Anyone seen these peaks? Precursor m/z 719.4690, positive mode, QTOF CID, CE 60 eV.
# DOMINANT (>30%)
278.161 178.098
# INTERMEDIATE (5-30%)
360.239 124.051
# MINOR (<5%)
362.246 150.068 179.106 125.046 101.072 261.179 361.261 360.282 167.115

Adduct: [2M+H]+
Formula: C19H29N5O2
Precursor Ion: C38H59N10O4+
Fragments: 360.239 C19H30N5O2+, 278.161 C13H20N5O2+, 178.098 C9H12N3O+, 124.051 C5H6N3O+
Groups: urea; piperidine
Smiles: O=C1NCCCN1C1CCN(c2cncc(OC3CCCCC3)n2)CC1
